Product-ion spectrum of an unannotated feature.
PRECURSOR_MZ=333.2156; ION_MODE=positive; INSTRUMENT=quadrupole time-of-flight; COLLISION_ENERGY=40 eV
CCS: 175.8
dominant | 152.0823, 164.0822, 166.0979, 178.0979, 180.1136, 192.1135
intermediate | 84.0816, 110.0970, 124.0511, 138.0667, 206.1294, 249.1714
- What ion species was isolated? [M+H]+
- What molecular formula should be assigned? C15H24N8O
- Annotation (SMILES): C(C)(c1nnnn1C)N1CCCN(c2nccc(OCC)n2)CC1
